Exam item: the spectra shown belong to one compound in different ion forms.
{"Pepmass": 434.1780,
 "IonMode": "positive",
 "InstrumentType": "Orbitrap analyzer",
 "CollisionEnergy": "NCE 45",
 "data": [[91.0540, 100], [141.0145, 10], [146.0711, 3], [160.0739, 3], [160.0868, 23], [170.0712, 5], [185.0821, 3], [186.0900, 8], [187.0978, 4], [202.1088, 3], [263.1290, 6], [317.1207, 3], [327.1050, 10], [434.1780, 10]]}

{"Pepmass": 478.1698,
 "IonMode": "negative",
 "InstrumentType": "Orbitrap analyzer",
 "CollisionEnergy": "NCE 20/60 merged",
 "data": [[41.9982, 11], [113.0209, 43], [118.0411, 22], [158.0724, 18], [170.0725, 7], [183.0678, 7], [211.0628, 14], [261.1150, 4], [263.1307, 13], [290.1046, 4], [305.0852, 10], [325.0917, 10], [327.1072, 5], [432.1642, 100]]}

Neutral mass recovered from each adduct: 433.1707 from 434.1780 as [M+H]+; 433.1716 from 478.1698 as [M+HCOO]-.
What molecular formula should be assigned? C24H21F2N5O
Fragment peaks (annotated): from the [M+HCOO]- precursor, 432.1642 C24H20F2N5O-, 211.0628 C11H7N4O-, 158.0724 C9H8N3-, 118.0411 C6H4N3-, 113.0209 C6H3F2-
Which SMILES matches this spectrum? O=C(c1cc(F)ccc1F)N1CCC2(C1)Nc1cccnc1N=C2NCc1ccccc1
